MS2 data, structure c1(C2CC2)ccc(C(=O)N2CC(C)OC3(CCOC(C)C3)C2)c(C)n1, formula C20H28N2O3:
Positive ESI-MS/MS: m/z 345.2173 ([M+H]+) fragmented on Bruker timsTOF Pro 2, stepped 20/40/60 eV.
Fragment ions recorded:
strong (>30%): 345.218 [C20H29N2O3+] 160.076 [C10H10NO+]
medium (5-30%): 132.081 [C9H10N+] 162.092 [C10H12NO+] 117.058 [C8H7N+]
weak (<5%): 105.070 [C8H9+] 115.055 [C9H7+] 120.045 [C7H6NO+]
